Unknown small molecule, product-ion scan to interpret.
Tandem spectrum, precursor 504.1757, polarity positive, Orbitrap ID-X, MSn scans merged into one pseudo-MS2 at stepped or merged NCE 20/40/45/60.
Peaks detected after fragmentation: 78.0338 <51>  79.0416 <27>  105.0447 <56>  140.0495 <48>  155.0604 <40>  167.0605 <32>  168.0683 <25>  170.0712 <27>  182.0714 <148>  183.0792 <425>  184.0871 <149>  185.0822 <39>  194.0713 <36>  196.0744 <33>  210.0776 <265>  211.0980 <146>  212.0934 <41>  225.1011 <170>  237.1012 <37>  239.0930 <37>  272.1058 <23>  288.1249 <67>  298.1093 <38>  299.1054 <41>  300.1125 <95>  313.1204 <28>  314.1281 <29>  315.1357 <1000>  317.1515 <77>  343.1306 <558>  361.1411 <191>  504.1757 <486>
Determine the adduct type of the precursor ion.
[M+H]+
Provide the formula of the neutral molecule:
C26H20F3N7O
Candidate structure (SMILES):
c1(Nc2nc(-c3cccnc3)nc3nn(C)cc23)cc(C(=O)Nc2cccc(C(F)(F)F)c2)ccc1C
Name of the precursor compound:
NVP-BHG712 isomer
